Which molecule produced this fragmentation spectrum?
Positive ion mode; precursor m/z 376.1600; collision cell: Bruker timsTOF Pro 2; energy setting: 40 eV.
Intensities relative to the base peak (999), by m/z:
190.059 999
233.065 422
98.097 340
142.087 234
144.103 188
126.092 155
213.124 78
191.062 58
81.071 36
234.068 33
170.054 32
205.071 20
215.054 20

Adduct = [M+H]+
Formula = C15H20F3N5O3
Groups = carboxylic acid; aniline nitrogen; urea; piperidine; pyrimidine; trifluoromethyl
Smiles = CC1CC(C(=O)O)CN(C(=O)NCCNc2nccc(C(F)(F)F)n2)C1
